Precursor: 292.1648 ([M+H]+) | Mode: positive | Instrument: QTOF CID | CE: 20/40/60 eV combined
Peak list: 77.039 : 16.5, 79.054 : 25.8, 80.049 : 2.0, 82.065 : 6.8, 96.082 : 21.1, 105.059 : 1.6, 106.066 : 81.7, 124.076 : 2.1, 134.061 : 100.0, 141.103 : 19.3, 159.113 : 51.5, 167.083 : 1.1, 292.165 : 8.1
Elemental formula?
C15H21N3O3
Proposed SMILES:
C(C(N)=O)C1(O)CCCN(C(=O)c2cc[nH]c2C2CC2)C1
